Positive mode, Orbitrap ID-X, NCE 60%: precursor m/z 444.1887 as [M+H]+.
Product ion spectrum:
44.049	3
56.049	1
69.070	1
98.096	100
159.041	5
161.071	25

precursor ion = C24H25F3N3O2+
fragments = 161.071 C9H9N2O+, 159.041 C8H6F3+, 98.096 C6H12N+
formula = C24H24F3N3O2
smiles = c12ccccc1c(=O)n(CC1CCN(C(=O)Cc3cccc(C(F)(F)F)c3)CC1)c(C)n2
